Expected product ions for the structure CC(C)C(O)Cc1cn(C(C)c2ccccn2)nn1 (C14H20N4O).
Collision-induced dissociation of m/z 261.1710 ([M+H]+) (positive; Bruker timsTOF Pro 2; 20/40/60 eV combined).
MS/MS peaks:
M/Z | Intensity | Ion
---: | ---: | ---:
77.039 | 0.04 | C6H5+
78.035 | 0.22 | C5H4N+
80.050 | 0.03 | C5H6N+
94.066 | 0.02 | C6H8N+
106.066 | 1.00 | C7H8N+
138.103 | 0.15 | C7H12N3+
156.114 | 0.04 | C7H14N3O+
243.161 | 0.03 | C14H19N4+
261.172 | 0.10 | C14H21N4O+
